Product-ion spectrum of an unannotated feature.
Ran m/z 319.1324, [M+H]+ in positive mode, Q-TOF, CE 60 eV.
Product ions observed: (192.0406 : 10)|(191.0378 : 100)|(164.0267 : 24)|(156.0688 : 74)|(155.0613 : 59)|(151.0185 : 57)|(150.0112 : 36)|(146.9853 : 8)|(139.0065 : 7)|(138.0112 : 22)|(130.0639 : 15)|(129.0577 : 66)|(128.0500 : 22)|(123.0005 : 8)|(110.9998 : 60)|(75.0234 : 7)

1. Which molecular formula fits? C16H19ClN4O
2. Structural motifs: lactam; tertiary amine; benzene ring; pyrazole; aryl chloride
3. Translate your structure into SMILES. CN1CCCN(Cc2ccn(-c3ccc(Cl)cc3)n2)CC1=O
